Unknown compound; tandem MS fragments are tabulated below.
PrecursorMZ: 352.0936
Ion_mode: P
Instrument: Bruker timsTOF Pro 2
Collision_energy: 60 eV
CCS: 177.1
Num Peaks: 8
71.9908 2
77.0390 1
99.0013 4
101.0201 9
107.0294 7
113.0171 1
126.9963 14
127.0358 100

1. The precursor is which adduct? [M+H]+
2. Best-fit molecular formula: C16H15F2N3O2S
3. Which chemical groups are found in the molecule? amide, benzene ring, thiazole, aryl fluoride
4. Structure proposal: CC(=O)Nc1nc(C(=O)N(Cc2ccc(F)cc2F)C2CC2)cs1
